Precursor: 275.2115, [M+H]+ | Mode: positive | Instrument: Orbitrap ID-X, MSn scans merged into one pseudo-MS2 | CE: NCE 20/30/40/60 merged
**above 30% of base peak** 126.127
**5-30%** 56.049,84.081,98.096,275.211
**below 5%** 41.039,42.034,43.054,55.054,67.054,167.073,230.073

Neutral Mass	274.2045
Formula	C17H26N2O
Fragments	126.127 C8H16N+, 98.096 C6H12N+, 84.081 C5H10N+, 56.049 C3H6N+, 41.039 C3H5+
Diagnostic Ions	84.081 = tetrahydropyridinium (piperidine type)
Smiles	CCCN1CCCCC1C(=O)Nc1c(C)cccc1C
Name	Ropivacaine
